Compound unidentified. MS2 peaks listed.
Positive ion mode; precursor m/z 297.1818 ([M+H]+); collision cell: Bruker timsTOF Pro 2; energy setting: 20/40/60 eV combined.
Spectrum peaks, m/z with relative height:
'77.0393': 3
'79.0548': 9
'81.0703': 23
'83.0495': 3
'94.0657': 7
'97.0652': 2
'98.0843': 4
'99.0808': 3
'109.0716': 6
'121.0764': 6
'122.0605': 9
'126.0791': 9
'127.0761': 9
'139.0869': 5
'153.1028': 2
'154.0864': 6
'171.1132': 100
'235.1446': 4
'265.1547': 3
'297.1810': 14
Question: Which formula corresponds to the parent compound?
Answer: C15H24N2O4
Question: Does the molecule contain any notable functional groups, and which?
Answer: methoxy
Question: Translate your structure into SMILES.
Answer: COCC1(c2noc(C3CCCOCC3)n2)CCOCC1
